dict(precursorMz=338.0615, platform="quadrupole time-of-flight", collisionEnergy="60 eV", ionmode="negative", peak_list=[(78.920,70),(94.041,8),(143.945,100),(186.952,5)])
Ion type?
[M-H]-
Chemical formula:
C13H18BrN5O
Structure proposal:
Brc1cc(C(=O)NCC(C)c2nncn2C)n(CC)c1
